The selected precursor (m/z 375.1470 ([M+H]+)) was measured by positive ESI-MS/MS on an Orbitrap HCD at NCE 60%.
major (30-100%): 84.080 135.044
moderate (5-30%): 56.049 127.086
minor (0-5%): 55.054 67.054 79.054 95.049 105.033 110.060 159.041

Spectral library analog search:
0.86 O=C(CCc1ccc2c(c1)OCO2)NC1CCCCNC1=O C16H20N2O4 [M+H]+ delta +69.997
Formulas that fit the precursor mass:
C18H19FN4O4 (+1.8 ppm), C18H27FO3S2 (+3.1 ppm), C16H24F2N4S2 (-3.5 ppm); 51 CHNOPSFCl formulas within 5 ppm
Anyone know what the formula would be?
C18H19FN4O4
Elemental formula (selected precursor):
C18H20FN4O4+
What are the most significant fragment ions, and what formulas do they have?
135.044 C8H7O2+, 127.086 C6H11N2O+, 84.080 C5H10N+, 79.054 C6H7+, 56.049 C3H6N+
Substructure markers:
135.044 = methylenedioxybenzyl or methoxybenzoyl, 84.080 = tetrahydropyridinium (piperidine type)
Deduced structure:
O=C(NCc1ccc2c(c1)OCO2)N1CCCC(Oc2ncc(F)cn2)C1
